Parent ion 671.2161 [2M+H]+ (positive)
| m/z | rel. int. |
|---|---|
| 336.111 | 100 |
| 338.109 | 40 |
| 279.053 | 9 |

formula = C16H18ClN3O3
fragments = 336.111 C16H19ClN3O3+; 279.053 C13H12ClN2O3+
smiles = O=C(CNC(=O)C1CC1)Nc1ccc(C(=O)NC2CC2)c(Cl)c1
instrument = Bruker timsTOF Pro 2
collision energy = 20 eV
ccs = 250.1
